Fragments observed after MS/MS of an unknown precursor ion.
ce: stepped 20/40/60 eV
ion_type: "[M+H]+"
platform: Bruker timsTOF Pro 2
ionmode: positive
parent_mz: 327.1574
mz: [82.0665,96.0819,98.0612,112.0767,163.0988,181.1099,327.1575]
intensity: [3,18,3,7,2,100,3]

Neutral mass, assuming [M+H]+: 327.1574 - 1.0073 = 326.1501 Da.
Elemental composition C16H18N6O2 (+3.1 ppm, RDBE 11), picked from 47 formulas within 10 ppm.
Key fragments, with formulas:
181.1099 C8H13N4O+, loss of C8H6N2O
112.0767 C6H10NO+, loss of C10H9N5O
96.0819 C6H10N+, loss of C10H9N5O2
82.0665 C5H8N+, loss of C11H11N5O2
Interpreted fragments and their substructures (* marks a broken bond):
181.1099 *CN1CCC(O)(Cn2ccnn2)C1
112.0767 *CN1CCC(O)(C*)C1
Here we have 1-[(3-phenyl-1,2,4-oxadiazol-5-yl)methyl]-3-[(1H-1,2,3-triazol-1-yl)methyl]pyrrolidin-3-ol, C16H18N6O2, whose SMILES is OC1(Cn2ccnn2)CCN(Cc2nc(-c3ccccc3)no2)C1.
